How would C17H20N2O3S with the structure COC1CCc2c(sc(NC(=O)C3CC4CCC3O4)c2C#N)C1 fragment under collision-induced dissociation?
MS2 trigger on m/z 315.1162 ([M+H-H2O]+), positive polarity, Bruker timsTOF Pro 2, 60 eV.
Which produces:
LARGE [30-100%]: 123.002 [C5H3N2S+] 151.033 [C7H7N2S+] 152.019
MEDIUM [5-30%]: 68.050 [C4H6N+] 80.050 [C5H6N+] 83.991 97.011 124.022
SMALL [0-5%]: 84.975 122.007 [C6H4NS+] 195.059 [C9H11N2OS+]
CCS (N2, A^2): 174.4
